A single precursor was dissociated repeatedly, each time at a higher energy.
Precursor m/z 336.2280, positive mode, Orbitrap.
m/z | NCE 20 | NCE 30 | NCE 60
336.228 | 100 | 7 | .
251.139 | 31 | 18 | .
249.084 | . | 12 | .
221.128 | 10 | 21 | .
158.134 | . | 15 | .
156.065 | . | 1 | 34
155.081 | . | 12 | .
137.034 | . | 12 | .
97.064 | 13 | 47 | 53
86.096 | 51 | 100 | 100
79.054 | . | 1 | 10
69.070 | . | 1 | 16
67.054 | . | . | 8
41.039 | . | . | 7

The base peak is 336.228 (C18H30N3O3+) when the collision energy is low and 86.096 (C5H12N+) when it is high.
ADDUCT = [M+H]+
FORMULA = C18H29N3O3
SMILES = CC(C)c1cc(C(=O)NCC2(N3CCCCC3)CCOCC2)no1
